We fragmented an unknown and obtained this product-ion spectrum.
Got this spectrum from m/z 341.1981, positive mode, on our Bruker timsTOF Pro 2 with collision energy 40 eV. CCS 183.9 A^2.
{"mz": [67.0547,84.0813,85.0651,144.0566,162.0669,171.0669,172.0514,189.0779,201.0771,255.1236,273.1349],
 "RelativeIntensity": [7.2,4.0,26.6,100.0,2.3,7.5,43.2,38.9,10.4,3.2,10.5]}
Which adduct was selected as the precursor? [M+H]+
Formula: C19H24N4O2
functional_groups: amide, pyridine, pyrazole
Proposed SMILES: O=C(c1cc(-n2cccn2)ccn1)N(CC1CCCO1)C1CCCC1
Putative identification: N-cyclopentyl-N-[(oxolan-2-yl)methyl]-4-(1H-pyrazol-1-yl)pyridine-2-carboxamide
